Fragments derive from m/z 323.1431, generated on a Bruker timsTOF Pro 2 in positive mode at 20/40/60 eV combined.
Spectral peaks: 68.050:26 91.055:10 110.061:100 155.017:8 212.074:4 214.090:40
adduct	[M+H]+
neutral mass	322.1351
precursor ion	C16H23N2O3S+
fragments	214.090 C10H16NO2S+; 212.074 C10H14NO2S+; 155.017 C7H7O2S+; 110.061 C6H8NO+; 91.055 C7H7+; 68.050 C4H6N+
formula	C16H22N2O3S
rdbe	7
groups	sulfone; secondary amine; benzene ring
smiles	S(=O)(=O)(CC(C)NCc1c(C)noc1C)c1ccc(C)cc1
